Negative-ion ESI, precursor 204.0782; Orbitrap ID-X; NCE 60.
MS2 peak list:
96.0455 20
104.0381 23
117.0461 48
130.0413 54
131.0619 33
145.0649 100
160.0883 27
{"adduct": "[M-H]-", "formula": "C10H11N3O2", "smiles": "Cc1cc(C(=O)O)c2c(C)nn(C)c2n1", "name": "1,3,6-trimethyl-1H-pyrazolo[3,4-b]pyridine-4-carboxylic acid"}
